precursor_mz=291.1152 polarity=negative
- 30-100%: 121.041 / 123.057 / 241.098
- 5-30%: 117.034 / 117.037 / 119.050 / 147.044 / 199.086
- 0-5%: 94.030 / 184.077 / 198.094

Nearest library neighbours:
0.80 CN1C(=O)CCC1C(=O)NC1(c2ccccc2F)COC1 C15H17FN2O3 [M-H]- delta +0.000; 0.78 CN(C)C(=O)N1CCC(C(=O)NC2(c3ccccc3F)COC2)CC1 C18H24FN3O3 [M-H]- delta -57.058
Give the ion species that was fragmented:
[M-H]-
Formulas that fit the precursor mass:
C15H17FN2O3 (+0.5 ppm), C12H22Cl2N4 (+1.1 ppm), C10H17F5N2O2 (+5.0 ppm); 31 CHNOPSFCl formulas within 10 ppm
Which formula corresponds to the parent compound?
C15H17FN2O3
Which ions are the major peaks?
241.098 C14H13N2O2-; 123.057 C6H7N2O-; 121.041 C6H5N2O-
Enter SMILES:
O=C(NC1(c2ccccc2F)COC1)C1CCNC(=O)C1
What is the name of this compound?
N-[3-(2-fluorophenyl)oxetan-3-yl]-2-oxopiperidine-4-carboxamide
MS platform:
Bruker timsTOF Pro 2
Energy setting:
20/40/60 eV combined
Collision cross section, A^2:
166.6
